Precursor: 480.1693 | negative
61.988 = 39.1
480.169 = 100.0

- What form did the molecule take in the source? [M+Cl]-
- Exact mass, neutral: 445.2002
- MolecularFormula: C26H27N3O4
- Proposed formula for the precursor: C26H27ClN3O4-
- Determine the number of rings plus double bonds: 15
- SMILES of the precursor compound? COc1ccc(N2CC(NC(=O)NC(c3ccccc3)c3ccccc3)CC2=O)cc1OC
- Instrument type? Orbitrap ID-X
- Collision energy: NCE 15%
